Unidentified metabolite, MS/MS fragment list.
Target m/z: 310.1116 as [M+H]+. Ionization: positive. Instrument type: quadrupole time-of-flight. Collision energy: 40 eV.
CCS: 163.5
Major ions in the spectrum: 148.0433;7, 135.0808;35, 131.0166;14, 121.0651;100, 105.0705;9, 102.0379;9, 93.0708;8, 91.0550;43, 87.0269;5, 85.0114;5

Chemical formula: C15H19NO4S. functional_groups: carboxylic acid, amide, methoxy, thioether, benzene ring. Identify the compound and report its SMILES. COc1ccccc1CCC(=O)NC1(C(=O)O)CCSC1. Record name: 3-[3-(2-methoxyphenyl)propanamido]thiolane-3-carboxylic acid.
